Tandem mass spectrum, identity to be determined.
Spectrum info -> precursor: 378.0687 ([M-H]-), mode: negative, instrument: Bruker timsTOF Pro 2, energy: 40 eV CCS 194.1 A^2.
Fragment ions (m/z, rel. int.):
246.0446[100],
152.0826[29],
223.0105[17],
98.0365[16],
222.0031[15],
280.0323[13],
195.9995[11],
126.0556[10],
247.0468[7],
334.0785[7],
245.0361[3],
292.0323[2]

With [M-H]- as the ion type, we get M = 378.0687 + 1.0073 = 379.0760.
Taking C17H18ClN3O3S from the 153 candidates at 10 ppm (+0.6 ppm error, RDBE 10).
Fragment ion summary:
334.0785 C16H17ClN3OS-, loss of carbon dioxide (CO2)
280.0323 C12H11ClN3OS-, loss of C5H6O2
223.0105 C10H8ClN2S-, loss of C7H9NO3
195.9995 C9H7ClNS-, loss of C8H10N2O3
126.0556 C6H8NO2-, loss of C11H9ClN2OS
Confirmed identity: 1-({[4-(4-chlorophenyl)-5-methyl-1,3-thiazol-2-yl]carbamoyl}methyl)pyrrolidine-3-carboxylic acid, C17H18ClN3O3S, Cc1sc(NC(=O)CN2CCC(C(=O)O)C2)nc1-c1ccc(Cl)cc1
